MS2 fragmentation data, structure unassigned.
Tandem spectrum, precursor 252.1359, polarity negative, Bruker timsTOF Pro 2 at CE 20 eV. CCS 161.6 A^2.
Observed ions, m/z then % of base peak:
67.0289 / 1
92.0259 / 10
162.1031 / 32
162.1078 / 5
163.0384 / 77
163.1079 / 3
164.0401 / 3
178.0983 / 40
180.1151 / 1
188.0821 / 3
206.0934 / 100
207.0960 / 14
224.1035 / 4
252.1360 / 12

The [M-H]- assignment implies a neutral mass of 252.1359 + 1.0073 = 253.1432 Da.
My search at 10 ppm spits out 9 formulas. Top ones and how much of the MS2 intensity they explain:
C12H19N3O3 +2.1 ppm, 92%
C9H20FN3O4 -2.4 ppm, 39%
C10H21F2N3S +3.0 ppm, 37%
C10H24NO4P -4.4 ppm, 38%
C7H20ClN7O +5.5 ppm, 37%
Final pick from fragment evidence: C12H19N3O3, at +2.1 ppm, RDBE 5.
Which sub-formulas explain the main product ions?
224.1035 C10H14N3O3-, loss of ethylene (C2H4)
206.0934 C10H12N3O2-, loss of ethanol (C2H6O)
188.0821 C10H10N3O-, loss of C2H8O2
178.0983 C9H12N3O-, loss of C3H6O2
162.1031 C9H12N3-, loss of C3H6O3
92.0259 C4H2N3-, loss of C8H16O3
Fragment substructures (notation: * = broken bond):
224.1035 *OC(=O)C(C)(NC(=O)c1cc[nH]n1)C(C)C
206.0934 *C(=O)C(C)(NC(=O)c1cc[nH]n1)C(C)C
178.0983 *C(C)(NC(=O)c1cc[nH]n1)C(C)C
It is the C12H19N3O3 compound drawn as CCOC(=O)C(C)(NC(=O)c1cc[nH]n1)C(C)C.
